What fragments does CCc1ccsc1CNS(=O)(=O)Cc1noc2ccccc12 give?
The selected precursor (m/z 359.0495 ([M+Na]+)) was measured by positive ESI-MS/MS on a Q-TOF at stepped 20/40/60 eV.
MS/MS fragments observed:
359.050 100
235.015 10
125.043 64
110.019 6
97.011 17
91.054 9
77.039 2
CCS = 255.2
